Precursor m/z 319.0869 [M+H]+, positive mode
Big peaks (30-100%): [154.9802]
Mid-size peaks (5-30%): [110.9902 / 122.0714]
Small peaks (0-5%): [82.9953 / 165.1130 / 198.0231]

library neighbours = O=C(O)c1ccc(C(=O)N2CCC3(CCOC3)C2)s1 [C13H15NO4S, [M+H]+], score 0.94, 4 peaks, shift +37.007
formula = C14H14N4O3S
smiles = O=C(O)c1ccc(C(=O)N2CCN(c3ncccn3)CC2)s1
instrument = Bruker timsTOF Pro 2
collision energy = 40 eV
ccs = 168.5
